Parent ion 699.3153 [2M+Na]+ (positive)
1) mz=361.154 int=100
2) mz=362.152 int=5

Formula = C17H23FN2O4
Instrument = Bruker timsTOF Pro 2
Collision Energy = stepped 20/40/60 eV
Ccs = 266.0
